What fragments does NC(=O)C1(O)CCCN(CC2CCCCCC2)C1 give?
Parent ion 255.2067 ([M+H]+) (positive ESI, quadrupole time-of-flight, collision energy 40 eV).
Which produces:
69.070 36 C5H9+
84.081 16 C5H10N+
100.076 100 C5H10NO+
110.060 16 C6H8NO+
114.092 24 C6H12NO+
145.097 12 C6H13N2O2+
210.186 44 C13H24NO+
255.208 17 C14H27N2O2+
CCS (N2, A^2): 162.8
